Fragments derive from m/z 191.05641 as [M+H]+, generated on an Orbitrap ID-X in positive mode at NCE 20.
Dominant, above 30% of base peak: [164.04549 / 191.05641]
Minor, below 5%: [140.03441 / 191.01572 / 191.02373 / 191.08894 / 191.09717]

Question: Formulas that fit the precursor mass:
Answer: C8H6N4O2 (+0.3 ppm), C8H14OS2 (+2.8 ppm), C5H10ClF3N2 (+3.5 ppm)
Question: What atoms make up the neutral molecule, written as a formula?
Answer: C8H6N4O2
Question: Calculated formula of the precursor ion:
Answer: C8H7N4O2+
Question: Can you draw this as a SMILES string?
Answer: O=C(O)c1ccnc(-n2cncn2)c1
